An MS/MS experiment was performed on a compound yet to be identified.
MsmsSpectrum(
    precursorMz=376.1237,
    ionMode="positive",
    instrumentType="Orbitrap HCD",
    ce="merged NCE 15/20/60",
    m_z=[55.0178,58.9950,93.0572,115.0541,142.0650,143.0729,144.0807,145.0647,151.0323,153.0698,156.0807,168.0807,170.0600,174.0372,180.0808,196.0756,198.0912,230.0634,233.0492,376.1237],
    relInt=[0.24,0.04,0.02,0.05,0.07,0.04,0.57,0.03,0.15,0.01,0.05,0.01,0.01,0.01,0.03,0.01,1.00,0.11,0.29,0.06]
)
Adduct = [M+H]+
Neutral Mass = 375.1154
Precursor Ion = C20H18N5OS+
Fragments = 233.0492 C10H9N4OS+, 230.0634 C13H12NOS+, 198.0912 C13H12NO+, 144.0807 C10H10N+, 55.0178 C3H3O+
Formula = C20H17N5OS
Rdbe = 15
Groups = amide, thioether, benzene ring
Smiles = O=C(CCSc1nnnn1-c1ccccc1)Nc1cccc2ccccc12
